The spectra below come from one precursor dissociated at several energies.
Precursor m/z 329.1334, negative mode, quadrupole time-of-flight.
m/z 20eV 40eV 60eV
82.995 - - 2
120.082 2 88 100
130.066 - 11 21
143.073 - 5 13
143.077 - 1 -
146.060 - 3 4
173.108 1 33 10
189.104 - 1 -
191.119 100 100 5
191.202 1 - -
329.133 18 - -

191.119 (C11H15N2O-) rules the low-energy spectrum, and 120.082 (C8H10N-) rules the high-energy one.
ADDUCT	[M-H]-
FORMULA	C18H22N2O2S
NAME	N-{[(2,6-dimethylphenyl)carbamoyl]methyl}-N-methyl-3-(thiophen-2-yl)propanamide
SMILES	s1cccc1CCC(=O)N(C)CC(=O)Nc1c(C)cccc1C
